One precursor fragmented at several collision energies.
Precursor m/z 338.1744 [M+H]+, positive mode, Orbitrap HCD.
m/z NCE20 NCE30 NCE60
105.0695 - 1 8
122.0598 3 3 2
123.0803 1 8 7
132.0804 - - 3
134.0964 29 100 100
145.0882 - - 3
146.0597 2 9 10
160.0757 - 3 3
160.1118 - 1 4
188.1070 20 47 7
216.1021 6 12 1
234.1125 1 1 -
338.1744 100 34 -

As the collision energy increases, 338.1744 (C21H24NO3+) gives way to 134.0964 (C9H12N+) as the dominant ion.
Elemental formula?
C21H23NO3
Identify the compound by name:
2,5-dimethylphenyl 1-(2,4-dimethylphenyl)-5-oxo-3-pyrrolidinecarboxylate
Assigned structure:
Cc1ccc(N2CC(C(=O)Oc3cc(C)ccc3C)CC2=O)c(C)c1
